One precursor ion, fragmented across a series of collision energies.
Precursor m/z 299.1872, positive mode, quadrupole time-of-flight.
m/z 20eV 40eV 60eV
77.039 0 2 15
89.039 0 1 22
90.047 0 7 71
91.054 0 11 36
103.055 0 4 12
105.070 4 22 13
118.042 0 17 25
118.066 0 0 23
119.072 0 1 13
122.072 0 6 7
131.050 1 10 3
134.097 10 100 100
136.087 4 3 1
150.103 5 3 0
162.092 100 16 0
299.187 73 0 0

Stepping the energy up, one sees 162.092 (C10H12NO+) lose its lead to 134.097 (C9H12N+).
adduct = [M+H]+
formula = C17H22N4O
smiles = CCN(Cc1ccc(C(=O)N(C)C)cc1)c1nccc(C)n1
